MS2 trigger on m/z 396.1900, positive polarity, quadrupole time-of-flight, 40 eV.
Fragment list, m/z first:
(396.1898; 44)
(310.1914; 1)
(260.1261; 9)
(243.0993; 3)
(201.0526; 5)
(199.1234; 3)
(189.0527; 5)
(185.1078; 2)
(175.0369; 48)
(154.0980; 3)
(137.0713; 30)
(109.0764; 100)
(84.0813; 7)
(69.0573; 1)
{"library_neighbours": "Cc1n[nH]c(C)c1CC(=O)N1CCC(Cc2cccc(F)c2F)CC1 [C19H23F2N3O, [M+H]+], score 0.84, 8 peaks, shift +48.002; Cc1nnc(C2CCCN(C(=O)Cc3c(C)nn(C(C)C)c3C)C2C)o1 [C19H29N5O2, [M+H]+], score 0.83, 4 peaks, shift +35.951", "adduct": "[M+H]+", "formula": "C20H24F3N3O2", "fragments": "260.1261 C13H17F3NO+, 175.0369 C8H6F3O+, 137.0713 C7H9N2O+, 109.0764 C6H9N2+, 84.0813 C5H10N+", "smiles": "Cc1n[nH]c(C)c1CC(=O)N1CCCC1(C)Cc1ccc(OC(F)(F)F)cc1"}
